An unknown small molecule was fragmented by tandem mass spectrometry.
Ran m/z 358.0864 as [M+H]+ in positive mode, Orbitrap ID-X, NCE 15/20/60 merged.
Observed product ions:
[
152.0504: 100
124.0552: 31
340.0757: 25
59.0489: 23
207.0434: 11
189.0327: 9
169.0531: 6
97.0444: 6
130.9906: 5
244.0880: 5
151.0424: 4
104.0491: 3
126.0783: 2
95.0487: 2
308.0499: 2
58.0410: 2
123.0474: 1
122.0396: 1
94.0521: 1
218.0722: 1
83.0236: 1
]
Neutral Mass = 357.0795
Precursor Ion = C14H17FN3O5S+
Fragments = 340.0757 C14H15FN3O4S+, 189.0327 C6H9N2O3S+, 152.0504 C8H7FNO+, 124.0552 C7H7FN+, 59.0489 C3H7O+
Neutral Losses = H2O (water) to 340.0757
Formula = C14H16FN3O5S
Rdbe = 8
Groups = carboxylic acid, methoxy, aniline nitrogen, sulfonamide, benzene ring, pyrazole, aryl fluoride
Smiles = COCCn1cc(S(=O)(=O)Nc2c(F)ccc(C)c2C(=O)O)cn1
